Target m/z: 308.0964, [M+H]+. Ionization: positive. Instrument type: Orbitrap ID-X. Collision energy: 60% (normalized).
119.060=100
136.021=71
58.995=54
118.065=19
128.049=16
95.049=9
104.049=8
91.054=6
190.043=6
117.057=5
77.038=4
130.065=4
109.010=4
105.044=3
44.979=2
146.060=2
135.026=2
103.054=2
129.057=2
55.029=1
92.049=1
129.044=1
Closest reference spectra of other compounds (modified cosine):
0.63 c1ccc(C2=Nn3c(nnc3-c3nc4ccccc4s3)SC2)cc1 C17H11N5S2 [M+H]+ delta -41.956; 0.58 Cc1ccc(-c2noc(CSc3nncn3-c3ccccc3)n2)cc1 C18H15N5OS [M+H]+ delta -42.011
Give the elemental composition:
C16H13N5S
Identify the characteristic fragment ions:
77.038 = phenyl
functional_groups:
aniline nitrogen; benzene ring; imidazole
Connectivity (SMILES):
c1ccc(Nc2nnc(Cn3cnc4ccccc43)s2)cc1
Which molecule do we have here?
5-(1H-benzimidazol-1-ylmethyl)-N-phenyl-1,3,4-thiadiazol-2-amine
